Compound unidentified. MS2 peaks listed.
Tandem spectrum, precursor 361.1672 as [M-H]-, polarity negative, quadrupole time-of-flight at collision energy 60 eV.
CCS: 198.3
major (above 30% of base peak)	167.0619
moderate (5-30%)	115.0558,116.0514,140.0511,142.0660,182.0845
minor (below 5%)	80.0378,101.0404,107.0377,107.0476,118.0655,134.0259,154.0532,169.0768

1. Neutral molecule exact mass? 362.1743
2. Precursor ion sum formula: C21H21N4O2-
3. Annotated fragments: 167.0619 C11H7N2-; 142.0660 C10H8N-; 140.0511 C10H6N-; 116.0514 C8H6N-; 115.0558 C9H7-
4. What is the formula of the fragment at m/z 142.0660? C10H8N-
5. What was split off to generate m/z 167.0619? C10H14N2O2
6. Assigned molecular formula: C21H22N4O2
7. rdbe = 13
8. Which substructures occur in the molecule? urea, benzene ring, imidazole
9. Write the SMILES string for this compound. c12[nH]cnc1C(c1ccccc1)N(C(=O)Nc1ccc(OCC)cc1)CC2
10. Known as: N-(4-ethoxyphenyl)-4-phenyl-1H,4H,5H,6H,7H-imidazo[4,5-c]pyridine-5-carboxamide
